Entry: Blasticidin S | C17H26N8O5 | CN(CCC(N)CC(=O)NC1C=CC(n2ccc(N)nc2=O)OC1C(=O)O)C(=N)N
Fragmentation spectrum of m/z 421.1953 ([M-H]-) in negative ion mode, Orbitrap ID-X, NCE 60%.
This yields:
strong (>30%): 110.0354 96.0449 41.9980
medium (5-30%): 67.0296 145.0974 58.0293 82.0293 72.0561 100.0398 186.1240 168.1134 120.0449 224.1396 72.9925 147.0554 108.0449
